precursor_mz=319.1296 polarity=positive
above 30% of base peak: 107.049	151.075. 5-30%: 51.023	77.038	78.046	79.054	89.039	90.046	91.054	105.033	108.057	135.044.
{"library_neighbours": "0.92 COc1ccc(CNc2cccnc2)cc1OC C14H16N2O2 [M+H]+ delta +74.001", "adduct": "[M+H]+", "candidate_formulas": "C9H18N8O3S (+0.2 ppm), C7H20F2N8S2 (+0.9 ppm), C16H18N2O5 (+2.4 ppm), C14H23FN2OS2 (-4.0 ppm), C19H23ClS (+4.5 ppm); 28 CHNOPSFCl formulas within 5 ppm", "formula": "C16H18N2O5", "precursor_ion": "C16H19N2O5+", "fragments": "151.075 C9H11O2+; 135.044 C8H7O2+; 107.049 C7H7O+; 105.033 C7H5O+; 79.054 C6H7+", "rdbe": "9", "smiles": "COc1ccc(CNC(=O)c2cc(=O)c(OC)c[nH]2)cc1OC", "instrument": "Orbitrap ID-X, MSn scans merged into one pseudo-MS2", "collision_energy": "stepped or merged NCE 15/20/40/60"}
